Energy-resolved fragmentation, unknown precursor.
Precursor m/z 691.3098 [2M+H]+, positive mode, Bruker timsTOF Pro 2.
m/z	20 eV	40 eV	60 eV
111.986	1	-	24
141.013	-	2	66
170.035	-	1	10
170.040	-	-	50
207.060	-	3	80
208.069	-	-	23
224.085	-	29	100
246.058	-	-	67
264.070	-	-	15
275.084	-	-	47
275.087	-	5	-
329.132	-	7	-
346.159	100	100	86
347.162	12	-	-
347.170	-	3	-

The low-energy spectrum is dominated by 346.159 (C18H24N3O2S+), the high-energy spectrum by 224.085 (C10H14N3OS+).
Question: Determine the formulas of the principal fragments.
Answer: 346.159 C18H24N3O2S+, 224.085 C10H14N3OS+, 207.060 C10H11N2OS+, 141.013 C5H5N2OS+, 111.986 C4H2NOS+
Question: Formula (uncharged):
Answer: C18H23N3O2S
Question: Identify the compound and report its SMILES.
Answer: Cc1ccc(C)c(OC2CCN(C(=O)c3csc(CN)n3)CC2)c1
